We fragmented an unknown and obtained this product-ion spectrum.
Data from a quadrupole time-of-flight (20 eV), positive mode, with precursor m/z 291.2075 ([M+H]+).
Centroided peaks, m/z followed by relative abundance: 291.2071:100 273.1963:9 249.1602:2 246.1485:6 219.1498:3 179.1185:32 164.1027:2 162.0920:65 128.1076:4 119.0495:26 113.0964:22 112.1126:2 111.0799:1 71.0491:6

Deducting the [M+H]+ adduct from the precursor gives 291.2075 - 1.0073 = 290.2002 Da.
There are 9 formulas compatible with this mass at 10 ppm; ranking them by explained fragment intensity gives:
C17H26N2O2 +2.7 ppm, 99%
C12H27ClN6 +5.7 ppm, 76%
C10H23FN8O +8.1 ppm, 30%
C14H27FN2O3 -1.2 ppm, 19%
m/z 273.1963: C17H25N2O+ (C17H26N2O2); unassigned (C12H27ClN6).
Fragment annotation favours C17H26N2O2, with a +2.7 ppm error and RDBE of 6.
Annotated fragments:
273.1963 C17H25N2O+, loss of water (H2O)
246.1485 C15H20NO2+, loss of dimethylamine or ethylamine (C2H7N)
219.1498 C13H19N2O+, loss of C4H8O
179.1185 C10H15N2O+, loss of C7H12O
162.0920 C10H12NO+, loss of C7H15NO
128.1076 C7H14NO+, loss of C10H13NO
119.0495 C8H7O+, loss of C9H20N2O
113.0964 C7H13O+, loss of C10H14N2O
71.0491 C4H7O+, loss of C13H20N2O
Answer: C17H26N2O2, CCC(NCc1cccc(C(=O)N(C)C)c1)C1CCCO1
